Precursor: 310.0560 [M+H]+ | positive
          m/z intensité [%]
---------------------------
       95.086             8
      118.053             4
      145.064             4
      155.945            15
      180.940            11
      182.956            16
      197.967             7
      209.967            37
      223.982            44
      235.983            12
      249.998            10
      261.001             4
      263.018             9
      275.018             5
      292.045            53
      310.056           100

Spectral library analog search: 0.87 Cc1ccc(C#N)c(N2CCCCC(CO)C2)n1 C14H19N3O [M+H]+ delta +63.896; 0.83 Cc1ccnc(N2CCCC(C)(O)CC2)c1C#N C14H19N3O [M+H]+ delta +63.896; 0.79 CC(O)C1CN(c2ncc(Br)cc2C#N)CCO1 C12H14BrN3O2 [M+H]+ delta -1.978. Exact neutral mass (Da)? 309.0477. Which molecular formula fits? C13H16BrN3O. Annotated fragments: 292.045 C13H15BrN3+, 223.982 C8H7BrN3+, 209.967 C7H5BrN3+. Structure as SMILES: c1nc(N2CC(C)CC(CO)C2)c(C#N)cc1Br. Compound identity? 5-bromo-2-[3-(hydroxymethyl)-5-methylpiperidin-1-yl]pyridine-3-carbonitrile. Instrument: Bruker timsTOF Pro 2. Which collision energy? stepped 20/40/60 eV.
